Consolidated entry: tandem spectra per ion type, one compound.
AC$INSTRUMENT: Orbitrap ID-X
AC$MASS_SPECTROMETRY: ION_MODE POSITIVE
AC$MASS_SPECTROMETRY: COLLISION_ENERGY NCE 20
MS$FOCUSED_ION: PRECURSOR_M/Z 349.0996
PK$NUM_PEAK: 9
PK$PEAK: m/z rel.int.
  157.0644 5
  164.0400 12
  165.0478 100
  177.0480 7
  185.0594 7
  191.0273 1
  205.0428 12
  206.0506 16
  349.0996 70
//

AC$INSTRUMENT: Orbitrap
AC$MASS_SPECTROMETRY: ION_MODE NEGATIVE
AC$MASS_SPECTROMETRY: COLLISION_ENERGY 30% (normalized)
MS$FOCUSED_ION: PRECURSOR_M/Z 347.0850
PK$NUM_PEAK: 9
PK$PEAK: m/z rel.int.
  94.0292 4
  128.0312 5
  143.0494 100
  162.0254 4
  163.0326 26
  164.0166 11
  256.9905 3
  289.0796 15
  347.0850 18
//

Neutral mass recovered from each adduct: 348.0923 from 349.0996 as [M+H]+; 348.0923 from 347.0850 as [M-H]-.
Formula	C20H16N2O2S
Fragments	from the [M-H]- precursor, 289.0796 C18H13N2S-, 163.0326 C8H7N2S-, 162.0254 C8H6N2S-, 143.0494 C10H7O-
Smiles	Cc1ccc2nc(NC(=O)COc3cccc4ccccc34)sc2c1
